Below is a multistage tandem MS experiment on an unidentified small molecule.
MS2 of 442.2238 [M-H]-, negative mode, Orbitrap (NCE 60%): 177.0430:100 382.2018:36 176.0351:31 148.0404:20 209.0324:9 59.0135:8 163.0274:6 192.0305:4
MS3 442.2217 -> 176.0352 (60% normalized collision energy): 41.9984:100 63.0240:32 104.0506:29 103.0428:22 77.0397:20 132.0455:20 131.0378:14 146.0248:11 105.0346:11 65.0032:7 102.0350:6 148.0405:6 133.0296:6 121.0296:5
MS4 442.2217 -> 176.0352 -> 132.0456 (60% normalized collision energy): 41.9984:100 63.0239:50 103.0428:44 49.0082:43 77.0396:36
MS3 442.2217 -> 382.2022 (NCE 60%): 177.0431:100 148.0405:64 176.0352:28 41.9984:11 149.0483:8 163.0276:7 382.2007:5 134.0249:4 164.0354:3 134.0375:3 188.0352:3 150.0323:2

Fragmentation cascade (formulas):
C25H32NO6- -(C16H26O3)-> C9H6NO3- -(CO2)-> C8H6NO-
C25H32NO6- -(C2H4O2)-> C23H28NO4-
Formula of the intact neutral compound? C25H33NO6
2D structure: CC(=O)OC1C(O)CC2(C)C(CCC(C)C23Cc2c(O)cc4c(c2O3)CNC4=O)C1(C)C
What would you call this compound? Chartarlactam K
